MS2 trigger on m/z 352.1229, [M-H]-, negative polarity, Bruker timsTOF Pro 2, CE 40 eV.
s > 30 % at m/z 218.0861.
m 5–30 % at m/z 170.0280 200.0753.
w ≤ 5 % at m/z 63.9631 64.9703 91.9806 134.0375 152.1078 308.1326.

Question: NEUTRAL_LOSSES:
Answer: CO2 (carbon dioxide) to 308.1326
Question: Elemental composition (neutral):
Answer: C17H23NO5S
Question: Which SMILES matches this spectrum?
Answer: O=C(O)c1cccc(CS(=O)(=O)NCC2CCC3(CCCC3)O2)c1
